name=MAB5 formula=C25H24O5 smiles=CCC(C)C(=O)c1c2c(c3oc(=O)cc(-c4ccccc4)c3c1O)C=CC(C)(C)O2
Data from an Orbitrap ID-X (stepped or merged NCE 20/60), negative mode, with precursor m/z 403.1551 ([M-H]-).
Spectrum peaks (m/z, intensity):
(125.0603, 9), (273.0910, 9) "C19H13O2-"
(303.0642, 7) "C19H11O4-", (403.1534, 100) "C25H23O5-"
